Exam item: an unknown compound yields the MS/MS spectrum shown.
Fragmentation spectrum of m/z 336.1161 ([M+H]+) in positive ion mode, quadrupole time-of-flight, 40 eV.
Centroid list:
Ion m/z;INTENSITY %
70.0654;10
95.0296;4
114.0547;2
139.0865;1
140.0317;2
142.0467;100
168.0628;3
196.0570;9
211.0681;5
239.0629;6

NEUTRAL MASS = 335.1081
PRECURSOR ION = C16H16F2N3O3+
FRAGMENTS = 239.0629 C11H9F2N2O2+, 211.0681 C10H9F2N2O+, 196.0570 C10H8F2NO+, 142.0467 C7H6F2N+, 70.0654 C4H8N+
DIAGNOSTIC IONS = 70.0654 = pyrrolinium (proline/pyrrolidine immonium)
FORMULA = C16H15F2N3O3
RDBE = 10
GROUPS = lactam; imide; urea; benzene ring; pyrrolidine; aryl fluoride
SMILES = O=C1C(N2C(=O)C3CCCN3C2=O)CCN1c1c(F)cccc1F
